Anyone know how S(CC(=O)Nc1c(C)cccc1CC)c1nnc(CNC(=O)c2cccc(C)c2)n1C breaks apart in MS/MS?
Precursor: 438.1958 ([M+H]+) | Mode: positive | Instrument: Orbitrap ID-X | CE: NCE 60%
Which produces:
strong (>30%): 119.0488 [C8H7O+]
medium (5-30%): 91.0539 [C7H7+] 109.0644
weak (<5%): 120.0804 [C8H10N+] 128.0273 [C4H6N3S+] 131.0271 144.0804 [C10H10N+] 148.0754 [C9H10NO+] 157.0883 [C11H11N+] 158.0961 [C11H12N+] 303.0912 [C14H15N4O2S+]
